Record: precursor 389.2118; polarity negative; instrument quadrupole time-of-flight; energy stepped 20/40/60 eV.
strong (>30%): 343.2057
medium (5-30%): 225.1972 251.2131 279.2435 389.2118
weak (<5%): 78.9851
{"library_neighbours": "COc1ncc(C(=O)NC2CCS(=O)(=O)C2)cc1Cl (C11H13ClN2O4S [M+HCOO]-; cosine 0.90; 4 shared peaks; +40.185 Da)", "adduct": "[M+HCOO]-", "neutral_mass": "344.2134", "candidate_formulas": "C17H32N2O3S (+0.7 ppm), C17H29F5O (-0.8 ppm), C25H28O (-1.2 ppm), C22H29FO2 (-4.5 ppm); 24 CHNOPSFCl formulas within 10 ppm", "formula": "C17H32N2O3S", "precursor_ion": "C18H33N2O5S-", "fragments": "343.2057 C17H31N2O3S-; 279.2435 C17H31N2O-; 251.2131 C15H27N2O-; 225.1972 C13H25N2O-; 78.9851 CH3O2S-", "smiles": "CC(C)(C)C1CCCC(NC(=O)CN2CCS(=O)(=O)CC2)CC1"}
